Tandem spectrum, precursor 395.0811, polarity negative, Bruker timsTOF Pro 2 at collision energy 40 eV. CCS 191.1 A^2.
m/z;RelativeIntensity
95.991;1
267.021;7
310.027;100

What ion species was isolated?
[M-H]-
Mass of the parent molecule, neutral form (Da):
396.0868
Candidate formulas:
C17H15F3N4O2S (+4.0 ppm), C18H21ClN2O4S (-6.8 ppm), C15H22Cl2N2O6 (+7.3 ppm); 210 CHNOPSFCl formulas within 10 ppm
Based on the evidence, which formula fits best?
C17H15F3N4O2S
Identify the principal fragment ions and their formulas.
310.027 C13H7F3N3OS-
Detected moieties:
amide; benzene ring; pyrimidine; trifluoromethyl
Please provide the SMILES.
CCCNC(=O)Cc1nc2c(-c3cccc(C(F)(F)F)c3)nsc2c(=O)[nH]1
